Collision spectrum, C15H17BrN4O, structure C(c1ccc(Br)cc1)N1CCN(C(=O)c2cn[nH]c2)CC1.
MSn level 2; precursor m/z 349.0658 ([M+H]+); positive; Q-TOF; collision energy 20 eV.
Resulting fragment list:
m/z=85.076 y=5
m/z=95.024 y=16
m/z=113.072 y=7
m/z=138.067 y=4
m/z=164.082 y=3
m/z=168.965 y=98
m/z=179.093 y=21
m/z=255.049 y=36
m/z=306.025 y=6
m/z=349.067 y=100
